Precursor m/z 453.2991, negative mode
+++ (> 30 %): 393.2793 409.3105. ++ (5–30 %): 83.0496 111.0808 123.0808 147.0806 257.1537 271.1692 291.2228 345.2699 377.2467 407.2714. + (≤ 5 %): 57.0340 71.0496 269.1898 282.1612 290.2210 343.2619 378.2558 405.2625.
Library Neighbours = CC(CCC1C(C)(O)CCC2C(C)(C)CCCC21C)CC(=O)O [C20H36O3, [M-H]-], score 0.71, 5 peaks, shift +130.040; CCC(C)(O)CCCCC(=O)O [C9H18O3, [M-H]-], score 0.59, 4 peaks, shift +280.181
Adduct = [M-H]-
Candidate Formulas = C24H42F4O3 (-1.4 ppm), C19H40F2N6O4 (-3.4 ppm), C24H48ClFO2S (+3.6 ppm), C23H48FO3PS (+4.0 ppm), C29H42O4 (-4.3 ppm); 31 CHNOPSFCl formulas within 5 ppm
Formula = C29H42O4
Neutral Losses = CO2 (carbon dioxide) to 409.3105
Rdbe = 9
Class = Steroids and steroid derivatives
Name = Antcin A
Smiles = C=C(CCC(C)C1CCC2C3=C(C(=O)CC21C)C1(C)CCC(=O)C(C)C1CC3)C(C)C(=O)O
Main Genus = Taiwanofungus
Instrument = Orbitrap ID-X
Collision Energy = NCE 60
